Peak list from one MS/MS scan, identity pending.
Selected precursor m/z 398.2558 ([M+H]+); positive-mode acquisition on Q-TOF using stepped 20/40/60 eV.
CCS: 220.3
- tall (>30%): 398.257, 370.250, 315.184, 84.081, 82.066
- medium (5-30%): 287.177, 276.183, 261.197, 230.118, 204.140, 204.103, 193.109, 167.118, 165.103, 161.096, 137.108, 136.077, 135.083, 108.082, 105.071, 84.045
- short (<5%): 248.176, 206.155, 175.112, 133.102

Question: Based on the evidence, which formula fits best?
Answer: C22H31N5O2
Question: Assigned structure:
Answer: n1nc(C(=O)N2CCC(Oc3ccc(C)c(C)c3)CC2)c(C)n1C1CCNCC1
